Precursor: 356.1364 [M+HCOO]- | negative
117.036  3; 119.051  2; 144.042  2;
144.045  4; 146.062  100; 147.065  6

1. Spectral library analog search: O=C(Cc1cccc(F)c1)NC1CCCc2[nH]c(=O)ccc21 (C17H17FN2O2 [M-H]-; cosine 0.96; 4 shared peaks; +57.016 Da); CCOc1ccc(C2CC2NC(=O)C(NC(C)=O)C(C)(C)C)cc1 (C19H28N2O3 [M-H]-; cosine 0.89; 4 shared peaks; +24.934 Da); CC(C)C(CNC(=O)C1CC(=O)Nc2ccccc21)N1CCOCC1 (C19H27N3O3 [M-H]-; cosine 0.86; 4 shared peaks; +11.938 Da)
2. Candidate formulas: C16H17N5O2 (-0.1 ppm), C13H26FNO2S2 (-2.3 ppm), C11H17F4N5O (+4.1 ppm); 26 CHNOPSFCl formulas within 10 ppm
3. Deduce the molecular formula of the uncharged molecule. C16H17N5O2
4. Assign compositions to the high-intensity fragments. 146.062 C9H8NO-; 144.045 C9H6NO-; 117.036 C8H5O-
5. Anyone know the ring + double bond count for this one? 11
6. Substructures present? urea, benzene ring, furan
7. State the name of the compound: 3-[(1-benzofuran-2-yl)methyl]-1-({5H,6H,7H-pyrrolo[2,1-c][1,2,4]triazol-3-yl}methyl)urea
8. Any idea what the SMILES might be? O=C(NCc1cc2ccccc2o1)NCc1nnc2n1CCC2
9. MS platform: Bruker timsTOF Pro 2
10. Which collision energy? 40 eV
11. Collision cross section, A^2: 187.5
